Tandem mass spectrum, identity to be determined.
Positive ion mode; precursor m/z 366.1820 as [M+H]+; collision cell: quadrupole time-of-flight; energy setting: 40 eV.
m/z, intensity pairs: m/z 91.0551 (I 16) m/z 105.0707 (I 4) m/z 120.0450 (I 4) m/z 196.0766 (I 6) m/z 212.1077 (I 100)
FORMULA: C21H23N3O3
GROUPS: aniline nitrogen; benzene ring
SMILES: C1COCCC1c1nc(CN(C)c2ccccc2Oc2ccccc2)no1
